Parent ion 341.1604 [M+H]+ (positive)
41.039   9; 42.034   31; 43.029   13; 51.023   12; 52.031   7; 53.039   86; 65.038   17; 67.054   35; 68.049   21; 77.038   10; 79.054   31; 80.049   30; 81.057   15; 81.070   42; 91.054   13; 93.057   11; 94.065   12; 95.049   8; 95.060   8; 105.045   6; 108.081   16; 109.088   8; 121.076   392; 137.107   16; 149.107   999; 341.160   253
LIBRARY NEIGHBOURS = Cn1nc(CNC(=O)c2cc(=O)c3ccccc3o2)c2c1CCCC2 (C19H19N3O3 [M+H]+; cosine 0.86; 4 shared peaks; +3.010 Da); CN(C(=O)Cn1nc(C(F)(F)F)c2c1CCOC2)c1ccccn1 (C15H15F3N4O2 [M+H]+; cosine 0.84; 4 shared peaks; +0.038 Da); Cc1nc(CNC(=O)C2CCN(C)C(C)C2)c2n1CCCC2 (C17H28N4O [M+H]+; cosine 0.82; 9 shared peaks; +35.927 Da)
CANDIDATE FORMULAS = C18H20N4O3 (-1.2 ppm), C11H17FN10O2 (+3.3 ppm), C11H26ClN6O2P (-3.6 ppm), C18H23ClF2N2 (+3.9 ppm), C13H23F3N4OS (-3.9 ppm); 26 CHNOPSFCl formulas within 5 ppm
FORMULA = C18H20N4O3
GROUPS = amide, benzene ring, pyrazole
SMILES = Cn1nc(CNC(=O)Cn2c(=O)oc3ccccc32)c2c1CCCC2
INSTRUMENT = Orbitrap ID-X, MSn scans merged into one pseudo-MS2
COLLISION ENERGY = merged NCE 20/30/40/60
